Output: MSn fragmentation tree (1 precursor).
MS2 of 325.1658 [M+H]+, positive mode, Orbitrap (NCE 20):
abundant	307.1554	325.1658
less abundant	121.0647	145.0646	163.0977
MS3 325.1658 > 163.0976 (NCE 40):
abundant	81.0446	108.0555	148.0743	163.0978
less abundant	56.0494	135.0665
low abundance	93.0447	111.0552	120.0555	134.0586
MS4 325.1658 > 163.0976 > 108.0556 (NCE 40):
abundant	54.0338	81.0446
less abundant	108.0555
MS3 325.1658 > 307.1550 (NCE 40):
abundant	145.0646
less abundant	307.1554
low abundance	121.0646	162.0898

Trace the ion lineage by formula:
C18H21N4O2+ -(C10H10O2)-> C8H11N4+ -(C3H5N)-> C5H6N3+
C18H21N4O2+ -(H2O)-> C18H19N4O+
1. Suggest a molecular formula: C18H20N4O2
2. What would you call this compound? N-{2-ETHYL-[1,2,4]TRIAZOLO[1,5-A]PYRIDIN-8-YL}-3-(4-METHOXYPHENYL)PROPANAMIDE
3. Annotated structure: CCc1nc2c(NC(=O)CCc3ccc(OC)cc3)cccn2n1
